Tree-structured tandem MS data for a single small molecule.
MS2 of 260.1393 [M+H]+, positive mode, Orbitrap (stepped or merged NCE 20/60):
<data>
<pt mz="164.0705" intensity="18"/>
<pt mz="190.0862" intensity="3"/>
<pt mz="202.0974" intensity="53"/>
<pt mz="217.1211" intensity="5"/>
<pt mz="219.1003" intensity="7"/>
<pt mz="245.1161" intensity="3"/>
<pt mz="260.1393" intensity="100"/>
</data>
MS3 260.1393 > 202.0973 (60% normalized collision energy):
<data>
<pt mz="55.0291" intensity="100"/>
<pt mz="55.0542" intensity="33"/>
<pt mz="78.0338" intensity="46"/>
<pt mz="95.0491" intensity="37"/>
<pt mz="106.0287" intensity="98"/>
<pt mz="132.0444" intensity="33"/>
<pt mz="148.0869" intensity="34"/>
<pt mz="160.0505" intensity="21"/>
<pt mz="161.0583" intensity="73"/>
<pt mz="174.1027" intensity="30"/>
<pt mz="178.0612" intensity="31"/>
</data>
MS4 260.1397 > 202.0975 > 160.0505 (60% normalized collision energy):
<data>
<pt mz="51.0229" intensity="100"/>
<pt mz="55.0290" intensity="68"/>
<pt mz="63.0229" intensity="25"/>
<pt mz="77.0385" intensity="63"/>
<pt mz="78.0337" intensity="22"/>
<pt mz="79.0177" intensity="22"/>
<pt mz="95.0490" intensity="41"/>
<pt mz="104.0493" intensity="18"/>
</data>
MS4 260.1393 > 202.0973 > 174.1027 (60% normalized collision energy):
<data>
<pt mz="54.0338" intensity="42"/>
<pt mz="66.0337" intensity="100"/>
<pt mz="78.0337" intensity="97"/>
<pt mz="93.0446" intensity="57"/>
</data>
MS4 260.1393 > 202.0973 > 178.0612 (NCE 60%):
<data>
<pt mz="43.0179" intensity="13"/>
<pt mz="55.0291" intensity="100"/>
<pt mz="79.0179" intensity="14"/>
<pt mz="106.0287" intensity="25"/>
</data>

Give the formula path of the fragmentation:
C14H18N3O2+ -(C3H6O)-> C11H12N3O+ -(C3H6)-> C8H6N3O+
C14H18N3O2+ -(C3H6O)-> C11H12N3O+ -(CO)-> C10H12N3+
{"formula": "C14H17N3O2", "smiles": "COc1cc(OC)cc(-c2nnc3n2CCCC3)c1"}
